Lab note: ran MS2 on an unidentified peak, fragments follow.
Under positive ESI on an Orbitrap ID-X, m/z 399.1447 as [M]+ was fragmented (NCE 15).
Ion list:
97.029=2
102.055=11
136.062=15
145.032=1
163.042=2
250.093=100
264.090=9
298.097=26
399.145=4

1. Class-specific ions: 136.062 = protonated adenine
2. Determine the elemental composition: C15H23N6O5S+
3. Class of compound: 5-deoxyribonucleosides / 5-deoxy-5-thionucleosides
4. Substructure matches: carboxylic acid, alcohol, primary amine, imidazole, pyrimidine
5. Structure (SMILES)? C[S+](CCC(N)C(=O)O)CC1OC(n2cnc3c(N)ncnc32)C(O)C1O
6. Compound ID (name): S-adenosyl-L-methionine
